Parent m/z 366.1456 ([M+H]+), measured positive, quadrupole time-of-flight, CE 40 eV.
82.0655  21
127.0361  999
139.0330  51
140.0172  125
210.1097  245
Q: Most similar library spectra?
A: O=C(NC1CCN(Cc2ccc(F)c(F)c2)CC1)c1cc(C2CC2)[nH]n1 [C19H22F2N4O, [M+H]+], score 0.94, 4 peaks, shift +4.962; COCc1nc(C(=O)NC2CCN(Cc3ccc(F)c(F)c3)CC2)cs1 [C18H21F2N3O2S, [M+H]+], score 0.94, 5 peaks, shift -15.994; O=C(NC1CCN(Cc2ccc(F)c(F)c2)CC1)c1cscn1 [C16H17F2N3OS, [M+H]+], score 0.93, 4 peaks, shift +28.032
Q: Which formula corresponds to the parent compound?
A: C18H21F2N3OS
Q: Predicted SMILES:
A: c1(C)sc(C)nc1C(=O)NC1CCN(Cc2ccc(F)c(F)c2)CC1
Q: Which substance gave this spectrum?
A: N-{1-[(3,4-difluorophenyl)methyl]piperidin-4-yl}-2,5-dimethyl-1,3-thiazole-4-carboxamide
